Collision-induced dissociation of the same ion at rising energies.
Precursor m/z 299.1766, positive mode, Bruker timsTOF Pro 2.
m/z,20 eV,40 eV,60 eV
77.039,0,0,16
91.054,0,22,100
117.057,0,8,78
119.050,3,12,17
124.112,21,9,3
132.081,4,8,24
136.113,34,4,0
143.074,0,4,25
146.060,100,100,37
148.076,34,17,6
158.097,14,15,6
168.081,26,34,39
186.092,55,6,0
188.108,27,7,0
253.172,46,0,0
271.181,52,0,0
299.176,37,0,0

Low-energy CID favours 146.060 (C9H8NO+), whereas high-energy CID favours 91.054 (C7H7+).
1. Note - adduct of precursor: [M+H-NH3]+
2. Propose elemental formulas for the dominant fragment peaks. 271.181 C17H23N2O+; 253.172 C17H21N2+; 188.108 C12H14NO+; 186.092 C12H12NO+; 148.076 C9H10NO+; 146.060 C9H8NO+; 136.113 C9H14N+; 132.081 C9H10N+
3. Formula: C18H25N3O2
4. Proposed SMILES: Cc1cccc(NCC(=O)N(C2CCCC2)C2CC2)c1C(N)=O
